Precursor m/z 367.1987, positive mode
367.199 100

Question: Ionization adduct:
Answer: [M+Na]+
Question: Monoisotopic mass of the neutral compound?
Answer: 344.2100
Question: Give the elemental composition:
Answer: C20H28N2O3
Question: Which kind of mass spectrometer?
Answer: Orbitrap ID-X
Question: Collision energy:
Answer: stepped or merged NCE 20/45/60
